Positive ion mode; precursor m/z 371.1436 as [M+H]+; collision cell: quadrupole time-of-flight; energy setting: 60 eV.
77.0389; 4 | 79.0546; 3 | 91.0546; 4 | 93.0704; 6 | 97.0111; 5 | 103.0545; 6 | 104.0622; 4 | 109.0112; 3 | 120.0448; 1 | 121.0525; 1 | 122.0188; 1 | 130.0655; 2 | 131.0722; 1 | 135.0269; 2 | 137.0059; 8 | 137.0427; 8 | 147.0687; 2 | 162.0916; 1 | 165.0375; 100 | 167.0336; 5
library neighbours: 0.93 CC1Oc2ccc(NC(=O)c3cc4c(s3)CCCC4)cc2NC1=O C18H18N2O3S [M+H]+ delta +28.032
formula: C20H22N2O3S
precursor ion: C20H23N2O3S+
smiles: COc1ccccc1N1CCC(NC(=O)c2cc3c(s2)CCCC3)C1=O
